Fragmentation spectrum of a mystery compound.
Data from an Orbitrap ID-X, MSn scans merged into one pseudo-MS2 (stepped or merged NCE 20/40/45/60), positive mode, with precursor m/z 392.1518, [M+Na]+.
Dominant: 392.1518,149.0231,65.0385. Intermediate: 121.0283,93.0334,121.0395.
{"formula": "C19H23N5OS", "smiles": "Cc1cc(C)n(-c2nc(CCNC(=O)c3cccc(N(C)C)c3)cs2)n1"}
